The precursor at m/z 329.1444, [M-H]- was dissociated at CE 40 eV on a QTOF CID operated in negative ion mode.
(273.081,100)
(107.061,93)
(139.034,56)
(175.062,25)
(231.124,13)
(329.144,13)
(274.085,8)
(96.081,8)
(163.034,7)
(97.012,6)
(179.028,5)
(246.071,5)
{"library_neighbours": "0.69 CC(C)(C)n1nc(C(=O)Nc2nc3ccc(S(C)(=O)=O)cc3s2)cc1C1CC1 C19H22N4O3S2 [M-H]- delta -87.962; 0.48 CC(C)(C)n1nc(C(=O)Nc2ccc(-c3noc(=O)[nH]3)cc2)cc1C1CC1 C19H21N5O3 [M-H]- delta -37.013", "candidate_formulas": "C17H22N4OS (+0.7 ppm), C12H26O10 (-2.8 ppm), C14H20F2N4O3 (+4.0 ppm); 45 CHNOPSFCl formulas within 10 ppm", "formula": "C17H22N4OS", "fragments": "273.081 C13H13N4OS-; 246.071 C12H12N3OS-; 139.034 C6H7N2S-; 107.061 C6H7N2-", "smiles": "CC(C)(C)n1nc(C2CC2)cc1C(=O)Nc1nc(C2CC2)cs1", "name": "1-tert-butyl-3-cyclopropyl-N-(4-cyclopropyl-1,3-thiazol-2-yl)-1H-pyrazole-5-carboxamide"}
